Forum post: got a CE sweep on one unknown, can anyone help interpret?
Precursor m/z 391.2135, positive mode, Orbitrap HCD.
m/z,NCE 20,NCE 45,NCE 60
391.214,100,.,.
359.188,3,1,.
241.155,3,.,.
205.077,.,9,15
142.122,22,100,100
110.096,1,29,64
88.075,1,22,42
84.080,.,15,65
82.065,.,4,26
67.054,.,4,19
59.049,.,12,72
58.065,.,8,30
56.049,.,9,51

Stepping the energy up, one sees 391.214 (C20H28FN4O3+) lose its lead to 142.122 (C8H16NO+).
Which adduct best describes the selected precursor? [M+H]+. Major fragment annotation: 205.077 C11H10FN2O+; 142.122 C8H16NO+; 110.096 C7H12N+; 88.075 C4H10NO+; 84.080 C5H10N+; 82.065 C5H8N+; 67.054 C5H7+; 59.049 C3H7O+. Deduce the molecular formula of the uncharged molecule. C20H27FN4O3. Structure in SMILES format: COCCN1CCCC1CNC(=O)CCc1nc(-c2ccc(C)c(F)c2)no1.
